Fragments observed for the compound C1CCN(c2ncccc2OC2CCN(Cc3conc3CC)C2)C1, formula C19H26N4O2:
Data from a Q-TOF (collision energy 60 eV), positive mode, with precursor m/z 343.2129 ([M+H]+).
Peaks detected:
STRONG (> 30 %): 165.103 [C9H13N2O+],163.087 [C9H11N2O+],123.056 [C6H7N2O+],82.029 [C4H4NO+],70.065 [C4H8N+]. MEDIUM (5–30 %): 135.056 [C7H7N2O+],111.055 [C5H7N2O+],108.069 [C6H8N2+].
